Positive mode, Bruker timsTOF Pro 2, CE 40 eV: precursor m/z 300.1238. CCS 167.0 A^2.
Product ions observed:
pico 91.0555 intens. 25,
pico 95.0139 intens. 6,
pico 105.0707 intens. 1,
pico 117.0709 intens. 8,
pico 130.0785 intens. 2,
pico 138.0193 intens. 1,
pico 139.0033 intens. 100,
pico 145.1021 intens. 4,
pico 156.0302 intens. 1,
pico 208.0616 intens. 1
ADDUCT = [M+H]+
FORMULA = C17H17NO4
NAME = 5-(2-benzylpyrrolidine-1-carbonyl)furan-2-carboxylic acid
SMILES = c1cc(C(=O)O)oc1C(=O)N1CCCC1Cc1ccccc1
